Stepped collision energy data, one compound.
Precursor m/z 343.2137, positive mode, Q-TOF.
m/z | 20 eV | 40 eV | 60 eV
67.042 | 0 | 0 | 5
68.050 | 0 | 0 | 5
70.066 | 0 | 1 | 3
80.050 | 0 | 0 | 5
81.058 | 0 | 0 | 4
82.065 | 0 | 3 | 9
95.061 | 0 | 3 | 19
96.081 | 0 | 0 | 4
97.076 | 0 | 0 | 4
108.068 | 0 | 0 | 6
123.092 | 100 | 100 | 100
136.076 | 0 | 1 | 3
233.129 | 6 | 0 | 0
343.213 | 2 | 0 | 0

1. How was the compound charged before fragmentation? [M+H]+
2. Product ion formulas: 123.092 C7H11N2+; 95.061 C5H7N2+
3. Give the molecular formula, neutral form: C19H26N4O2
4. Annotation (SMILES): CCc1nn(C)cc1CN1CCCC1C(=O)Nc1ccc(OC)cc1
